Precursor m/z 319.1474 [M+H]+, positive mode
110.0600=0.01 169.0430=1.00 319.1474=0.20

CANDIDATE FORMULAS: C17H22N2O2S (-0.2 ppm), C15H16F2N6 (-1.0 ppm), C14H20F2N2O4 (+3.2 ppm), C12H22F4N2OS (+3.9 ppm), C12H17F3N6O (-4.6 ppm); 23 CHNOPSFCl formulas within 5 ppm
FORMULA: C17H22N2O2S
GROUPS: thioether; benzene ring; pyrimidine
SMILES: Cc1ccc(C(C)C)c(OCCSc2nc(=O)cc(C)[nH]2)c1
INSTRUMENT: Orbitrap ID-X
COLLISION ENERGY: NCE 20%
